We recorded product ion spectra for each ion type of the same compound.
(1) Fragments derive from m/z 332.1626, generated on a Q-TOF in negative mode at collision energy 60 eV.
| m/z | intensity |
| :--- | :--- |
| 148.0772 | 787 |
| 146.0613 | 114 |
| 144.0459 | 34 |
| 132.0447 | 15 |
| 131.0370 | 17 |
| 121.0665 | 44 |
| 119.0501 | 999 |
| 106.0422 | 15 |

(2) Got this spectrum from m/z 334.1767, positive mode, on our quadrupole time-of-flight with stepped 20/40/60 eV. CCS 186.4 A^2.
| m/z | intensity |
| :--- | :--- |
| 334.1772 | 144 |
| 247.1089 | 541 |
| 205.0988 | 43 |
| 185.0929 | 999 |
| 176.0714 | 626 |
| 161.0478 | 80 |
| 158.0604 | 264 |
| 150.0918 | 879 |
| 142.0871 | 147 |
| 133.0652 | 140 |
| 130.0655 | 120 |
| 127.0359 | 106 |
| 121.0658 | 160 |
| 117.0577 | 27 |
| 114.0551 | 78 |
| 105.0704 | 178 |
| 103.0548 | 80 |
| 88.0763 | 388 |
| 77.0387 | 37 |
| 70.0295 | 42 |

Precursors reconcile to 333.1699 from 332.1626 as [M-H]-; 333.1694 from 334.1767 as [M+H]+.
1. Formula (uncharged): C17H23N3O4
2. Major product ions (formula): from the [M-H]- precursor, 148.0772 C9H10NO-, 146.0613 C9H8NO-, 144.0459 C9H6NO-, 121.0665 C8H9O-, 119.0501 C8H7O-
3. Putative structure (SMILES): O=C(CCNC(=O)N1CCc2ccc(O)cc2C1)N1CCOCC1
